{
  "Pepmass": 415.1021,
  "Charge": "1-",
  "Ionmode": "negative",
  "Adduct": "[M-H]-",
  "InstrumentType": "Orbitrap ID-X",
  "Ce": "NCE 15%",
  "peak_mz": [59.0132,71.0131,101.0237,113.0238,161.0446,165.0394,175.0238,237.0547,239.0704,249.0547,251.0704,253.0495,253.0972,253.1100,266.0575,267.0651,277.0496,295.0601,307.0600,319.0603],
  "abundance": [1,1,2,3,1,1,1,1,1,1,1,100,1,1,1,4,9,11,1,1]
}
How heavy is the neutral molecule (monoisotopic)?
416.1107
Formula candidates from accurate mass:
C22H21FO5S (0.0 ppm), C12H25ClF3N2O6P (+0.7 ppm), C23H14F2N4O2 (+2.1 ppm), C21H20O9 (-3.3 ppm); 117 CHNOPSFCl formulas within 5 ppm
Which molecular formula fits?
C21H20O9
Compound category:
Benzenoids > Anthracenes
Structural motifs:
ketone; phenol; alcohol; glycoside; benzene ring
Proposed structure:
Cc1cc(O)c2c(c1)C(=O)c1cccc(OC3OC(CO)C(O)C(O)C3O)c1C2=O
What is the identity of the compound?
Chrysophanol-8-O-beta-D-glucopyranoside
Which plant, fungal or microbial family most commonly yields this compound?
Polygonaceae
